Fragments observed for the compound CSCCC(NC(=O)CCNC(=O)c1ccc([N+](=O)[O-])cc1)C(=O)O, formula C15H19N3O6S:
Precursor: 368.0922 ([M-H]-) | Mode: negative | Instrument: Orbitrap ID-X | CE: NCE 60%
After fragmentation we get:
**>30%** 41.998, 46.995
**5-30%** 96.045
**<5%** 45.993, 83.049, 110.060, 148.043, 154.050, 165.029
